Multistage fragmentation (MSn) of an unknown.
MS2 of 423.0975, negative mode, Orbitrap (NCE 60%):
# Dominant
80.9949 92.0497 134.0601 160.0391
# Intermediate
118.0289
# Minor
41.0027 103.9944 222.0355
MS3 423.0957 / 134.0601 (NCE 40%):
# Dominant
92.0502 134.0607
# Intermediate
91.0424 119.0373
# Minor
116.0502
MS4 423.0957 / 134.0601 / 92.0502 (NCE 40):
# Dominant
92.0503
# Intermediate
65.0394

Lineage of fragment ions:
C20H15F4N2O4-, minus C12H7F4NO3 gives C8H8NO-, minus C2H2O gives C6H6N-
ADDUCT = [M-H]-
FORMULA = C20H16F4N2O4
SMILES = CC(=O)c1ccc(NC(=O)C(F)(F)C(F)(F)C(=O)Nc2ccc(C(C)=O)cc2)cc1
